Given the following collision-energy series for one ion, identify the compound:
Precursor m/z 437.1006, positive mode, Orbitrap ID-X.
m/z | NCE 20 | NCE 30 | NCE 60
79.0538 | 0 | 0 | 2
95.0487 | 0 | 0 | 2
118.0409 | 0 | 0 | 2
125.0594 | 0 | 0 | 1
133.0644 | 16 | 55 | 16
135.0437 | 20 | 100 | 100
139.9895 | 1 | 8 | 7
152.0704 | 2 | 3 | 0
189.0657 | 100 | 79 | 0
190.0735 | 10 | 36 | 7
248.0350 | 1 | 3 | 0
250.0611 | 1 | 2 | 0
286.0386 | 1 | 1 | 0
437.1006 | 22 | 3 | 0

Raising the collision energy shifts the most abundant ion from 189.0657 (C10H9N2O2+) to 135.0437 (C8H7O2+).
- What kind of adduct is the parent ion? [M+H]+
- Label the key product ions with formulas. 189.0657 C10H9N2O2+; 135.0437 C8H7O2+
- What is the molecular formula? C22H17ClN4O4
- Give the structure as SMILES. COc1ccc(-c2nnc(COc3ccc(NC(=O)c4cccnc4Cl)cc3)o2)cc1
- Compound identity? 2-CHLORO-N-(4-{[5-(4-METHOXYPHENYL)-1,3,4-OXADIAZOL-2-YL]METHOXY}PHENYL)PYRIDINE-3-CARBOXAMIDE
